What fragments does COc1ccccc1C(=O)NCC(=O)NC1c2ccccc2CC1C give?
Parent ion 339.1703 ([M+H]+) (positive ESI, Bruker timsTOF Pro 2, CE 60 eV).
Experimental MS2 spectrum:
{"mz": [77.039,79.055,91.054,92.026,105.034,115.054,116.063,120.022,129.071,131.086,135.044], "intensity": [214,24,512,124,26,43,180,22,70,516,999], "label": ["C6H5+","C6H7+","C7H7+","C6H4O+","C7H5O+","C9H7+","C9H8+","C7H4O2+","C10H9+","C10H11+","C8H7O2+"]}
Ion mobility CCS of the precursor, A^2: 259.8
